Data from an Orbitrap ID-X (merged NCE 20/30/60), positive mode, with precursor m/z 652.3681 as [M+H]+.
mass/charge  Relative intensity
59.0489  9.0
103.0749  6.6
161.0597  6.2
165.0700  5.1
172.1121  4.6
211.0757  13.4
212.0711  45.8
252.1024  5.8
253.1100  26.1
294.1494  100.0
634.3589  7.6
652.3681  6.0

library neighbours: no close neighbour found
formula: C34H53NO11
fragments: 294.1494 C19H20NO2+; 253.1100 C16H15NO2+; 212.0711 C13H10NO2+
class: Benzenoids / Phenanthrenes and derivatives
groups: phenol; alcohol; methoxy; tertiary amine; benzene ring; piperidine
smiles: C1CC(OCCOCCOCCOCCOCCOCCOCCOC)C2Oc3c(O)ccc4c3C23CCN(CC=C)C(C4)C13O
name: Naloxegol
